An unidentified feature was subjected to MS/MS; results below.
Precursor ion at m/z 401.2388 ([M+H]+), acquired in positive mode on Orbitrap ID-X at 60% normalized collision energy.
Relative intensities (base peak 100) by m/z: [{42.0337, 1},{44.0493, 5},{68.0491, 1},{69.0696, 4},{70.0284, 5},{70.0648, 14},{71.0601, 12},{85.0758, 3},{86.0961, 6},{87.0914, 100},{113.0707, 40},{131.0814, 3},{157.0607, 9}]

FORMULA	C18H32N4O6
SMILES	CCC(C)C(NC(=O)N1CCN(C(=O)NC(C(=O)O)C(C)CC)CC1)C(=O)O
